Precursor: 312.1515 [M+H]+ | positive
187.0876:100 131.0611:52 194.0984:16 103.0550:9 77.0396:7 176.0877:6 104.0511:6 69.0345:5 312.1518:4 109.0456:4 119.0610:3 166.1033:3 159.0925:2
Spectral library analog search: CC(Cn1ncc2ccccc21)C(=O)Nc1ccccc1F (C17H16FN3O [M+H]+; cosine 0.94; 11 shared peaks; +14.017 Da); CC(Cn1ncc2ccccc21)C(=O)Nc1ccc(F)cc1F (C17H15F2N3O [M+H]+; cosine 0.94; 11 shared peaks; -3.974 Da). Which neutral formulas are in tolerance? C12H26ClN3O2S (+2.6 ppm), C18H18FN3O (+2.7 ppm), C18H21N3S (-4.5 ppm); 28 CHNOPSFCl formulas within 10 ppm. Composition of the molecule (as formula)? C18H18FN3O. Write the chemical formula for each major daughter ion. 194.0984 C11H13FNO+, 187.0876 C11H11N2O+, 176.0877 C11H11FN+. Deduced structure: c1cc(C)c(NC(=O)C(C)Cn2ncc3ccccc32)cc1F. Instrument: Bruker timsTOF Pro 2. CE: stepped 20/40/60 eV. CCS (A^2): 176.1.
